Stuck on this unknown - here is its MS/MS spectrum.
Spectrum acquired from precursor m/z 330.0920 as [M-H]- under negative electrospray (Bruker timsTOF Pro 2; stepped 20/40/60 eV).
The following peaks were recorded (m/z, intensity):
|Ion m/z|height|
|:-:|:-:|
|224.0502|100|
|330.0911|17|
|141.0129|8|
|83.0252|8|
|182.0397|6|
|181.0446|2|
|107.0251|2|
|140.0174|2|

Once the [M-H]- adduct is accounted for, M = 330.0920 + 1.0073 = 331.0993 Da.
Tolerance 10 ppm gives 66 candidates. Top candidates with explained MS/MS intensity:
C16H17N3O3S +0.6 ppm, 100%
C9H17N9OS2 -1.4 ppm, 100%
C13H18FN3O4S -2.8 ppm, 100%
C11H18ClN7OS +3.2 ppm, 100%
Fragments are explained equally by C16H17N3O3S and C9H17N9OS2; identified formula C16H17N3O3S (+0.6 ppm, RDBE 10).
Fragment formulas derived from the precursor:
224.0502 C9H10N3O2S-, loss of C7H6O
182.0397 C7H8N3OS-, loss of C9H8O2
141.0129 C5H5N2OS-, loss of C11H11NO2
Assign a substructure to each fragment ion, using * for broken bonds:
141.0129 *c1csc(NC(C)=O)n1
Identified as CC(=O)Nc1nc(C(=O)N2Cc3ccccc3OCC2C)cs1 (molecular formula C16H17N3O3S).
